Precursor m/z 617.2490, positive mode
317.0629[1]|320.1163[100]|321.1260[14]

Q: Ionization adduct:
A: [2M+Na]+
Q: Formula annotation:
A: C14H17F2N3O2
Q: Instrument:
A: Bruker timsTOF Pro 2
Q: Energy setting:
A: 40 eV
Q: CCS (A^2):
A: 224.6
